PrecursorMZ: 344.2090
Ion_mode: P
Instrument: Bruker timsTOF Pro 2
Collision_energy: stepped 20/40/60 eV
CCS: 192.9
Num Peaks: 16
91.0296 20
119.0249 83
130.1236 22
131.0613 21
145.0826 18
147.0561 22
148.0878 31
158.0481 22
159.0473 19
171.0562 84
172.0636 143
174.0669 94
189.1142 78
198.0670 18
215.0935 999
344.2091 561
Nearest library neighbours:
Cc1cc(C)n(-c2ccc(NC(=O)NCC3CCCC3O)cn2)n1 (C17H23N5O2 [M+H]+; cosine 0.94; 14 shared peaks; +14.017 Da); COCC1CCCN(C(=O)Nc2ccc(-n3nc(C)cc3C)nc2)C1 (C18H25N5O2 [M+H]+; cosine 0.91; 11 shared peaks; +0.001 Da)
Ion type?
[M+H]+
Possible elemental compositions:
C13H28F3N5S (-0.1 ppm), C18H25N5O2 (+2.6 ppm), C17H30ClN3O2 (-2.7 ppm), C16H24F3N5 (+9.7 ppm); 28 CHNOPSFCl formulas within 10 ppm
Give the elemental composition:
C18H25N5O2
Which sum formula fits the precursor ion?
C18H26N5O2+
Candidate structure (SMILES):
Cc1cc(C)n(-c2ccc(NC(=O)NCCC3CCCCO3)cn2)n1
